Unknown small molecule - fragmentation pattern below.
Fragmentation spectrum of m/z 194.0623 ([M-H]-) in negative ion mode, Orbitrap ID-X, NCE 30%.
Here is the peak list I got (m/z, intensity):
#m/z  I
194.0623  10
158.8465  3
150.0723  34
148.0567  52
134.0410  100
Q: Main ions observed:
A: 150.0723 C9H9FN-; 148.0567 C9H7FN-; 134.0410 C8H5FN-
Q: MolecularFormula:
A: C10H10FNO2
Q: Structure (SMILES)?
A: O=C(O)C1CNc2ccc(F)cc2C1
